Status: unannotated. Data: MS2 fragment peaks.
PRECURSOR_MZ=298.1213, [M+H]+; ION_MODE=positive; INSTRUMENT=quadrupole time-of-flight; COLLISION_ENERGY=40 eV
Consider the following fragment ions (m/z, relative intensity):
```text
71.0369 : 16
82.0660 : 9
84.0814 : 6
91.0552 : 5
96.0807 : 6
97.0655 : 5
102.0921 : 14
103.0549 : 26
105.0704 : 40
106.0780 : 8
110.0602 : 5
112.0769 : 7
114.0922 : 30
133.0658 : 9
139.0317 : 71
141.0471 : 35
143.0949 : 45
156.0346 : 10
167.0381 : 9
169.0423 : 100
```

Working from [M+H]+: M = 298.1213 - 1.0073 = 297.1140 Da.
Elemental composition C15H20ClNO3 (+2.9 ppm, RDBE 6), picked from 32 formulas within 10 ppm.
Key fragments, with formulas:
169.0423 C9H10ClO+, loss of C6H11NO2
143.0949 C7H13NO2+, loss of C8H8ClO
141.0471 C8H10Cl+, loss of C7H11NO3
139.0317 C8H8Cl+, loss of C7H13NO3
105.0704 C8H9+, loss of C7H12ClNO3
The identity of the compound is Cc1cc(OCC(=O)N2CC(C)(CO)C2)cc(C)c1Cl, formula C15H20ClNO3.
